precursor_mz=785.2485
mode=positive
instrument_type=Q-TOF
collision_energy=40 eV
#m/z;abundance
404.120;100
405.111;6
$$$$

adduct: [2M+Na]+
neutral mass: 381.1300
formula: C18H18F3N3O3
precursor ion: C36H36F6N6NaO6+
